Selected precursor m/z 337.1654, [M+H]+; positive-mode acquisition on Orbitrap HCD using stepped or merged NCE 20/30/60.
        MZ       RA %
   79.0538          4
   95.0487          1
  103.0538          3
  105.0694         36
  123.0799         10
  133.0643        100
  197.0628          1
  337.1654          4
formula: C19H20N4O2
precursor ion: C19H21N4O2+
rdbe: 12
smiles: Cc1ccc(C)c(C(=O)N2CCN(c3nc4cccnc4o3)CC2)c1
name: 1-(2,5-DIMETHYLBENZOYL)-4-{[1,3]OXAZOLO[5,4-B]PYRIDIN-2-YL}PIPERAZINE
